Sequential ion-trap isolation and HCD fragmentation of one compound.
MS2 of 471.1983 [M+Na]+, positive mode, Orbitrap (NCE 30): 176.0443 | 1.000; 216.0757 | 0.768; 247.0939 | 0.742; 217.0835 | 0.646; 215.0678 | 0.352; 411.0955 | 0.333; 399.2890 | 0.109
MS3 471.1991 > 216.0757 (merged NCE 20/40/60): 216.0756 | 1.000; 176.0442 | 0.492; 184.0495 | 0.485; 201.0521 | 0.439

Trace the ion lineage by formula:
C24H32NaO8+ -(C13H19O5)-> C11H13NaO3+
1. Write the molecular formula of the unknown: C24H32O8
2. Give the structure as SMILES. C=CCC1=CC2(OC)C(=O)C(OC)(OC)C1C1C(OC)(OC)C(=O)C(OC)=CC12CC=C
3. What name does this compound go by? Asatone
